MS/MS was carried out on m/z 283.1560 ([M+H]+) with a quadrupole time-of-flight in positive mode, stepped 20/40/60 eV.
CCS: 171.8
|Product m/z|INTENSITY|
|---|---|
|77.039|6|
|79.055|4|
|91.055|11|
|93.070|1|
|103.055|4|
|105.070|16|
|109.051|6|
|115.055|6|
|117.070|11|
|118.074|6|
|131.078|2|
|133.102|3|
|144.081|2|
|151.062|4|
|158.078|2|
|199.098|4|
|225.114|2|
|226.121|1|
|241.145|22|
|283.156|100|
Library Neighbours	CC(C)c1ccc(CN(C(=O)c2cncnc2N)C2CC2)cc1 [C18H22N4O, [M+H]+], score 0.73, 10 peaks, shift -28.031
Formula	C16H18N4O
Diagnostic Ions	91.055 = benzyl/tropylium; 77.039 = phenyl
Smiles	c1cc(C)c(Oc2cc(C)nc3ncnn23)cc1C(C)C
